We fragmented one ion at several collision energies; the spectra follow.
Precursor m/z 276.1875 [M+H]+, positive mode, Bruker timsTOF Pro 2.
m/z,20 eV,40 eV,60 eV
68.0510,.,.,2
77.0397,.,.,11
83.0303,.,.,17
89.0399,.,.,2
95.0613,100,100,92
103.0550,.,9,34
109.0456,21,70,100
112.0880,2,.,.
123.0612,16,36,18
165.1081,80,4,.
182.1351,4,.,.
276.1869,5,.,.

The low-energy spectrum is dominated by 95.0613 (C5H7N2+), the high-energy spectrum by 109.0456 (C7H6F+).
{"fragments": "165.1081 C11H14F+, 123.0612 C8H8F+, 109.0456 C7H6F+, 95.0613 C5H7N2+, 77.0397 C6H5+", "formula": "C16H22FN3", "smiles": "Cc1n[nH]cc1CNC(c1ccc(F)cc1)C(C)(C)C"}
